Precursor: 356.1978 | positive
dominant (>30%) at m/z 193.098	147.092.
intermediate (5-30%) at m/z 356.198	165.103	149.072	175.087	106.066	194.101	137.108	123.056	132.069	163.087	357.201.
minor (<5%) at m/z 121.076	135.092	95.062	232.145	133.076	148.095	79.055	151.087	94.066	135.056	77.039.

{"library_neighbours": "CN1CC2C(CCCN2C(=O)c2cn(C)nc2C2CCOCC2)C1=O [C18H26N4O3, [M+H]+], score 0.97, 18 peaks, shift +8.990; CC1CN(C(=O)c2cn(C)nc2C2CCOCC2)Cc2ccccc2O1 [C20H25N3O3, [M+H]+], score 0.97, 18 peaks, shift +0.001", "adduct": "[M+H]+", "formula": "C20H25N3O3", "rdbe": "10", "smiles": "CC1COc2ccccc2CN1C(=O)c1cn(C)nc1C1CCOCC1", "instrument": "Bruker timsTOF Pro 2", "collision_energy": "stepped 20/40/60 eV", "ccs": "178.7"}
